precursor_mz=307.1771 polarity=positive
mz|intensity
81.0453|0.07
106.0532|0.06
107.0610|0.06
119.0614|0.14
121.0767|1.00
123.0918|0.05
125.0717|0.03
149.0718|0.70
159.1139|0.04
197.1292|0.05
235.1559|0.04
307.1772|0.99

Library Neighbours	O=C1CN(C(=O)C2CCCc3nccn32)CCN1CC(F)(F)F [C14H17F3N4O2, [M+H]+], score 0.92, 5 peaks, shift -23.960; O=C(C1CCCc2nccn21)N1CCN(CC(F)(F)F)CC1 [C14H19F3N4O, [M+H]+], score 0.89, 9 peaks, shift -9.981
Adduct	[M+H]+
Formula	C15H22N4O3
Fragments	149.0718 C8H9N2O+; 121.0767 C7H9N2+; 119.0614 C7H7N2+; 107.0610 C6H7N2+; 81.0453 C4H5N2+
Groups	amide, methoxy, piperazine, imidazole
Smiles	COCC(=O)N1CCN(C(=O)C2CCCc3nccn32)CC1
Instrument	Bruker timsTOF Pro 2
Collision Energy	40 eV
Ccs	167.3
